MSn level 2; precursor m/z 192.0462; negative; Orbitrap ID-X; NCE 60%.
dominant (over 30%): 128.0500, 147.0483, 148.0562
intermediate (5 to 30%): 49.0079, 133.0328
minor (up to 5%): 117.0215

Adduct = [M-H]-
Precursor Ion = C10H7FNO2-
Formula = C10H8FNO2
Groups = carboxylic acid; benzene ring; indole; aryl fluoride
Smiles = c12cc(C(=O)O)[nH]c1cc(F)cc2C
